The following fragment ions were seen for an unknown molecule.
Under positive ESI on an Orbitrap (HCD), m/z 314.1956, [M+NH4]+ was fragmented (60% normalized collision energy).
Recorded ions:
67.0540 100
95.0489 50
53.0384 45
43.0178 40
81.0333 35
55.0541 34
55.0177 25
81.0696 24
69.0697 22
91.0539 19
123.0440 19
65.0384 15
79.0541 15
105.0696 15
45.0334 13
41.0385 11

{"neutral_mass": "296.1624", "precursor_ion": "C16H28NO5+", "fragments": "95.0489 C6H7O+, 81.0333 C5H5O+, 67.0540 C5H7+, 53.0384 C4H5+, 43.0178 C2H3O+", "diagnostic_ions": "69.0697 = prenyl cation", "formula": "C16H24O5", "rdbe": "5", "class": "Alcohols and polyols", "np_class": "Terpenoids; Meroterpenoids; Miscellaneous meroterpenoids", "groups": "ketone, alcohol, methoxy, epoxide, prenyl", "name": "Ovalicin", "smiles": "COC1C(=O)CCC2(CO2)C1(O)C1(C)OC1CC=C(C)C", "reported_from": "Pseudallescheria boydii"}
